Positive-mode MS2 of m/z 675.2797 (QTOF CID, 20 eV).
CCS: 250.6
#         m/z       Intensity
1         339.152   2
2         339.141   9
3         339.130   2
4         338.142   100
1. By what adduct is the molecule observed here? [2M+H]+
2. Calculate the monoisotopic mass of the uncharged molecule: 337.1350
3. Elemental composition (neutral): C15H17F2N5O2
4. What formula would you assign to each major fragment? 338.142 C15H18F2N5O2+
